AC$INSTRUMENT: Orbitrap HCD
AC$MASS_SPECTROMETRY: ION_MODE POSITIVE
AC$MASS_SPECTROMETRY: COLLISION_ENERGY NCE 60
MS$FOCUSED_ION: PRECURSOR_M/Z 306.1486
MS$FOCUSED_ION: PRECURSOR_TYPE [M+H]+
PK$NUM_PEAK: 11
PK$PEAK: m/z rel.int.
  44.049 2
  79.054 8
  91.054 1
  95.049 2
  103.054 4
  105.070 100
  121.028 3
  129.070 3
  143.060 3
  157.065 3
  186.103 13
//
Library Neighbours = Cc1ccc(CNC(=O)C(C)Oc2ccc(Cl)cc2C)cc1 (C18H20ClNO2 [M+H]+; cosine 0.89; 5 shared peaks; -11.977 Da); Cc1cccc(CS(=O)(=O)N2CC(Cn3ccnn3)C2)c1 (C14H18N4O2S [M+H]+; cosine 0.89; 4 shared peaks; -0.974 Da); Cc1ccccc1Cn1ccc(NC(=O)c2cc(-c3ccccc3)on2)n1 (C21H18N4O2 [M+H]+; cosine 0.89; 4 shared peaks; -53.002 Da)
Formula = C20H19NO2
Fragments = 129.070 C10H9+, 105.070 C8H9+, 103.054 C8H7+, 79.054 C6H7+
Smiles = O=C(COc1cccc2ccccc12)NCc1ccc(C)cc1
